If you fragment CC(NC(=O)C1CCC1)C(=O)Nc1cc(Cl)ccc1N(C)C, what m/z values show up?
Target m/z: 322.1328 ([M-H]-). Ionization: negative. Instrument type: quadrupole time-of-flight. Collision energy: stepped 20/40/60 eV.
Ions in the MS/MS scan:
| mass/charge | height | annotation |
| ----- | ----- | ----- |
| 322.134 | 100 | C16H21ClN3O2- |
| 169.054 | 88 | C8H10ClN2- |
| 240.091 | 19 | C11H15ClN3O- |
| 152.072 | 12 | C8H10NO2- |
| 124.041 | 11 | C6H6NO2- |
| 154.030 | 9 |  |
| 181.018 | 5 | C8H6ClN2O- |
CCS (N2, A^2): 181.6
